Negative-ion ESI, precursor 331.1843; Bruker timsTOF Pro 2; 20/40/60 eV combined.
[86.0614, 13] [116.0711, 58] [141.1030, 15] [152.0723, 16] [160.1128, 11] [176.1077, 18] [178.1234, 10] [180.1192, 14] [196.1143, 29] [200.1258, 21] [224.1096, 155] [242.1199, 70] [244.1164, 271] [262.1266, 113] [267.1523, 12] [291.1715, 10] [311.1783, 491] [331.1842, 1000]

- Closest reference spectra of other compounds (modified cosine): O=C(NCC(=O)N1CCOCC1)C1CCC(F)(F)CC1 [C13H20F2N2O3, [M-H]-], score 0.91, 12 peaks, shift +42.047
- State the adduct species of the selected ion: [M-H]-
- Formulas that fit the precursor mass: C9H26F2N8OS (-0.8 ppm), C16H26F2N2O3 (+1.3 ppm), C9H23F3N8O2 (+5.9 ppm), C17H33O2PS (-7.0 ppm), C14H25F5N2O (+8.6 ppm); 28 CHNOPSFCl formulas within 10 ppm
- Molecular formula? C16H26F2N2O3
- Which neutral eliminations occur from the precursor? FH (hydrogen fluoride) to 311.1783; C4H9NO (morpholine) to 244.1164
- How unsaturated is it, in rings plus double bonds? 4
- Identify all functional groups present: amide, morpholine
- Enter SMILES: CC(C)C(NC(=O)C1CCC(F)(F)CC1)C(=O)N1CCOCC1
